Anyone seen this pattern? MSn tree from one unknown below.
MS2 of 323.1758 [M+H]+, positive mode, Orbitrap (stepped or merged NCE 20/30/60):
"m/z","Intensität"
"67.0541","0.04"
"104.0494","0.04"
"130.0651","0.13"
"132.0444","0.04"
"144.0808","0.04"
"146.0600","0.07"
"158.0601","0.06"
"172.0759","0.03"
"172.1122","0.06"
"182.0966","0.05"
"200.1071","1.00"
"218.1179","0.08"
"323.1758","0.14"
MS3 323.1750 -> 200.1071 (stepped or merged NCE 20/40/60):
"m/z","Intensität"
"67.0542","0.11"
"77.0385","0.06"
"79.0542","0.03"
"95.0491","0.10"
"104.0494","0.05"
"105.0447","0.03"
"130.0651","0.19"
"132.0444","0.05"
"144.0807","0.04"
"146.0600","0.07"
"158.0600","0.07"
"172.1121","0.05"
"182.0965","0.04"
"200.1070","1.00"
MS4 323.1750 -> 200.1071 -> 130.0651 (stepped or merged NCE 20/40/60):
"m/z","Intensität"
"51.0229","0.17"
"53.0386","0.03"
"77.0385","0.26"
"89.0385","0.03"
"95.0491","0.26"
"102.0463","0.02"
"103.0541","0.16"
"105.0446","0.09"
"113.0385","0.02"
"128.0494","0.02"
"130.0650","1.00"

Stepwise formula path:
C20H23N2O2+ -(C7H9NO)-> C13H14NO+ -(C4H6O)-> C9H8N+
Formula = C20H22N2O2
Smiles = COc1ccccc1NC(=O)c1ccccc1N=C1CCCCC1
